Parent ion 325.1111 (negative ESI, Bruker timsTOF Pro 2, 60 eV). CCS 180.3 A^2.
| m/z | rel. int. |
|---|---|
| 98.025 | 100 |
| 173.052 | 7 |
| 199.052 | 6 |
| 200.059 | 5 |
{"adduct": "[M-H]-", "candidate_formulas": "C17H15FN4O2 (+1.4 ppm), C9H16F6N4O2 (+1.9 ppm), C9H19F5N4OS (-4.9 ppm), C12H15F5N4O (+5.4 ppm), C12H24ClN2O4P (+6.6 ppm); 56 CHNOPSFCl formulas within 10 ppm", "formula": "C17H15FN4O2", "fragments": "173.052 C10H6FN2-, 98.025 C4H4NO2-", "smiles": "Cc1cc(F)cc2c(NCCN3C(=O)CCC3=O)c(C#N)cnc12"}
